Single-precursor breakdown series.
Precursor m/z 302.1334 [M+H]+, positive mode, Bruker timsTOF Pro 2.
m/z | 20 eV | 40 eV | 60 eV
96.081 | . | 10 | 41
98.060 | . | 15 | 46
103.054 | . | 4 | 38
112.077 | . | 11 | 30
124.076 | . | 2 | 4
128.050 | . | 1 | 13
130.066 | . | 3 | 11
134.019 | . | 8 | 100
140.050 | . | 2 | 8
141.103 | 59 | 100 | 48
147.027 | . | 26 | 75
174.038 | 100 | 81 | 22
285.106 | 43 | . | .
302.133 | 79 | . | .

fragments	285.106 C16H17N2OS+; 174.038 C10H8NS+; 141.103 C7H13N2O+; 112.077 C6H10NO+; 98.060 C5H8NO+; 96.081 C6H10N+
formula	C16H19N3OS
smiles	NC(=O)C1CCN(Cc2ncc(-c3ccccc3)s2)CC1
name	1-[(5-phenyl-1,3-thiazol-2-yl)methyl]piperidine-4-carboxamide
